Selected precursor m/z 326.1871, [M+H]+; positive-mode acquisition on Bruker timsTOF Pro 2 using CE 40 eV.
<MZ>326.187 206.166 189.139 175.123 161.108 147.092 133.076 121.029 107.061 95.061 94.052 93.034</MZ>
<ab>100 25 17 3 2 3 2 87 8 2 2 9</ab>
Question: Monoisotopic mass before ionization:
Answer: 325.1790
Question: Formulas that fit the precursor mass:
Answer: C19H23N3O2 (+2.4 ppm), C16H27ClF3N (+4.3 ppm), C14H21F2N7 (-8.7 ppm), C12H28N3O5P (+9.7 ppm), C24H23N (-9.9 ppm); 28 CHNOPSFCl formulas within 10 ppm
Question: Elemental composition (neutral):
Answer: C19H23N3O2
Question: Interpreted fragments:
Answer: 206.166 C12H20N3+; 189.139 C12H17N2+; 121.029 C7H5O2+
Question: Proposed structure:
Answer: O=C(NCCC1CCN(c2ccncc2)CC1)c1cccc(O)c1
Question: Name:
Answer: 3-hydroxy-N-{2-[1-(pyridin-4-yl)piperidin-4-yl]ethyl}benzamide
